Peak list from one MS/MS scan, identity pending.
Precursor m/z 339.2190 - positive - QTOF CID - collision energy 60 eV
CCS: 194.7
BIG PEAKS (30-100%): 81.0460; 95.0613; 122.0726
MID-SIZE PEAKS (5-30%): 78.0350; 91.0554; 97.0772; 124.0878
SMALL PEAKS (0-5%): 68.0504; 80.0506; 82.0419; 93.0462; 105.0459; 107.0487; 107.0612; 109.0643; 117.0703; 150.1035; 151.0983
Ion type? [M+H]+. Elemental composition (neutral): C20H26N4O. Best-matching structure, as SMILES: CNc1nc(C)cc(C(=O)N2CCC(CCc3ccccc3)CC2)n1. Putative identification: N,4-dimethyl-6-[4-(2-phenylethyl)piperidine-1-carbonyl]pyrimidin-2-amine.
